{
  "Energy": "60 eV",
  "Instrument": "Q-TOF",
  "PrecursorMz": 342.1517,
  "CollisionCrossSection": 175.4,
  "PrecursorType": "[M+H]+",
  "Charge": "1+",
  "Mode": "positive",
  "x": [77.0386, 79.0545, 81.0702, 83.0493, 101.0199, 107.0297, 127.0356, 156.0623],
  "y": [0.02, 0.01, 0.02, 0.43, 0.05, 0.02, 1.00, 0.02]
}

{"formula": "C17H21F2NO4", "smiles": "O=C(O)CCN(Cc1cccc(F)c1F)C(=O)CC1CCOCC1"}
